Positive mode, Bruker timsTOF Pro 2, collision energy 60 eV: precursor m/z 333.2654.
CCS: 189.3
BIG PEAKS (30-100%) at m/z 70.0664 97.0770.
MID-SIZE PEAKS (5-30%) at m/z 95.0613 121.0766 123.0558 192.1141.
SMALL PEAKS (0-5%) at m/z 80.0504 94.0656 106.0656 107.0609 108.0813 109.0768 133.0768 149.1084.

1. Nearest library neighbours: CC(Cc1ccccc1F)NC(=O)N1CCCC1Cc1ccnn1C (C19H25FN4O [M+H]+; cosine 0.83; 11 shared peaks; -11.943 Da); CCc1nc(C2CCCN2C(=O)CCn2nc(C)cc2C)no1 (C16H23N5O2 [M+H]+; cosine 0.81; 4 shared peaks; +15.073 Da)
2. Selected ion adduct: [M+H]+
3. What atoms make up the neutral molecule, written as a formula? C19H32N4O
4. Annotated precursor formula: C19H33N4O+
5. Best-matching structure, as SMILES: CC(CC1CCCCC1)NC(=O)N1CCCC1Cc1ccnn1C
